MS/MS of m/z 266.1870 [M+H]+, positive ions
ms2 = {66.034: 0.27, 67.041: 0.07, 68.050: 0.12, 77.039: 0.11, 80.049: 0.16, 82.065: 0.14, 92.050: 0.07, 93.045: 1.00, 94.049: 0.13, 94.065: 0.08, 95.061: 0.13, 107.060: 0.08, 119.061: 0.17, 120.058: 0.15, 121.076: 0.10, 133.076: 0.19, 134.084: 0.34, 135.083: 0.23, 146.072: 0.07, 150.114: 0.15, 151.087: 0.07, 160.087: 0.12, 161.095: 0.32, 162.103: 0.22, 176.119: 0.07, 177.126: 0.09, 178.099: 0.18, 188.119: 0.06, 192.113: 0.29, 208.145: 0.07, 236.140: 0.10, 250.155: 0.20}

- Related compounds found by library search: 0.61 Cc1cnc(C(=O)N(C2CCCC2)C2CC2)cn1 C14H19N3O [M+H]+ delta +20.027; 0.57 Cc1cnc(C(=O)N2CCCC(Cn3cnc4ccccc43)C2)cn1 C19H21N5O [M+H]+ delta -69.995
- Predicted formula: C14H23N3O2
- The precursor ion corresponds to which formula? C14H24N3O2+
- Index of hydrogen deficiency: 5
- Suggested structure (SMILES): c1(N2CC(CO)C2)cc(COC)nc(C(C)(C)C)n1
- Which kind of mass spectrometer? Bruker timsTOF Pro 2
- Which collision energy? 60 eV
- CCS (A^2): 166.1
